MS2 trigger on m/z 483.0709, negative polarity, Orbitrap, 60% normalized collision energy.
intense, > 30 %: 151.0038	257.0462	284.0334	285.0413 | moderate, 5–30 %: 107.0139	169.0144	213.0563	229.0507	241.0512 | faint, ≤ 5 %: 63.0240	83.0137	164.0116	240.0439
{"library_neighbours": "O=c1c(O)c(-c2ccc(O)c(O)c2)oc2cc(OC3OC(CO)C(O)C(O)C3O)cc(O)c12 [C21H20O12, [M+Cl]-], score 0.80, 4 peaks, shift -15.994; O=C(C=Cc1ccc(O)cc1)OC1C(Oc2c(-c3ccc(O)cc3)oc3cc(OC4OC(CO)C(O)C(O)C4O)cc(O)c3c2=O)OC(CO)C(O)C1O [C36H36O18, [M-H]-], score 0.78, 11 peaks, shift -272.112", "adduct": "[M+Cl]-", "formula": "C21H20O11", "precursor_ion": "C21H20ClO11-", "fragments": "285.0413 C15H9O6-; 284.0334 C15H8O6-; 151.0038 C7H3O4-", "np_class": "Shikimates and Phenylpropanoids / Flavonoids / Flavonols", "smiles": "O=c1c(O)c(-c2ccc(O)cc2)oc2cc(OC3OC(CO)C(O)C(O)C3O)cc(O)c12", "reported_from": "Sedum sarmentosum, Maclura pomifera and 30 more"}
